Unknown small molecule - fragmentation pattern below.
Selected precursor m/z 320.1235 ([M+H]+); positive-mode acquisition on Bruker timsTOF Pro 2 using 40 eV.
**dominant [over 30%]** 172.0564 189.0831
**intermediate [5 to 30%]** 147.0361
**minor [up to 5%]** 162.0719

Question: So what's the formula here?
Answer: C16H18FN3OS
Question: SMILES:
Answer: N#Cc1c(F)cccc1N1CCCC1C(=O)N1CCSCC1
Question: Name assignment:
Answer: 2-fluoro-6-[2-(thiomorpholine-4-carbonyl)pyrrolidin-1-yl]benzonitrile
